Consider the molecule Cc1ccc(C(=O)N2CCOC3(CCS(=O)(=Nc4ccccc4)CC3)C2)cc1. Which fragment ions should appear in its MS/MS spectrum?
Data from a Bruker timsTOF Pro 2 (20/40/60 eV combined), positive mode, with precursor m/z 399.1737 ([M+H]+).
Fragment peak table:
91.055 / 6 C7H7+
92.050 / 33 C6H6N+
108.045 / 4 C6H6NO+
113.043 / 4
119.050 / 33 C8H7O+
163.076 / 2 C10H11O2+
210.092 / 2 C14H12NO+
292.138 / 22
306.117 / 3 C16H20NO3S+
399.175 / 100 C22H27N2O3S+
Ion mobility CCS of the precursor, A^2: 198.5
